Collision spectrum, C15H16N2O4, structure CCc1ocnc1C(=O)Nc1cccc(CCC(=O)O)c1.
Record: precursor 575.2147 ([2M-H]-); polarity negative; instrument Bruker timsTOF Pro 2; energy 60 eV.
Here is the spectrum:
m/z 96.045/100 [C5H6NO-]  120.082/5 [C8H10N-]  122.025/3 [C6H4NO2-]  139.052/2 [C6H7N2O2-]  146.061/21 [C9H8NO-]  164.072/32 [C9H10NO2-]  190.051/72 [C10H8NO3-]  231.078/2 [C12H11N2O3-]  259.109/24 [C14H15N2O3-]  287.103/38 [C15H15N2O4-].
